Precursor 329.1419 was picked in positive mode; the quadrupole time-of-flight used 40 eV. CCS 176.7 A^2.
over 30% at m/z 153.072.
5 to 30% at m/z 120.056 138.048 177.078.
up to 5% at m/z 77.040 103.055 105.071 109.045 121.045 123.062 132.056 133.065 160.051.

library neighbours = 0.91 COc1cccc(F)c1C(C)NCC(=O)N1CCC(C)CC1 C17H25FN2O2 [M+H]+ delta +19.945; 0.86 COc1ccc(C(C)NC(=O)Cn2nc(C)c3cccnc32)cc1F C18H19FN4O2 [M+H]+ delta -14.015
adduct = [M+H]+
neutral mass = 328.1336
formula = C17H17FN4O2
fragments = 153.072 C9H10FO+, 133.065 C9H9O+
rdbe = 11
smiles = COc1ccc(C(C)NC(=O)Cn2nnc3ccccc32)cc1F
